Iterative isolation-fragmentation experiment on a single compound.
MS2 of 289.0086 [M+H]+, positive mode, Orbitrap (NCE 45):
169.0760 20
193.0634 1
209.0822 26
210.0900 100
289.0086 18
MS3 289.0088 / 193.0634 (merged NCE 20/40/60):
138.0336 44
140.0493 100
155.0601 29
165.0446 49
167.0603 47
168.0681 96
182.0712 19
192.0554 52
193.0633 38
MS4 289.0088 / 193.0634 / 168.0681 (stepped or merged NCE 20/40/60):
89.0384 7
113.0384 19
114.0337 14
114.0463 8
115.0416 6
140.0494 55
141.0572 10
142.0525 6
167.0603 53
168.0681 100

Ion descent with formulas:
C12H10BrN4+, minus BrH3N gives C12H7N3+
- Proposed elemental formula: C12H9BrN4
- Compound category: Indoles and derivatives
- Biosynthetic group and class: Alkaloids > Histidine alkaloids > Imidazole alkaloids
- Structure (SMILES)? Nc1nccc(-c2c[nH]c3ccc(Br)cc23)n1
- Identify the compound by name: 4-(5-bromo-1H-indol-3-yl)pyrimidin-2-amine
- Associated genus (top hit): Aplidium
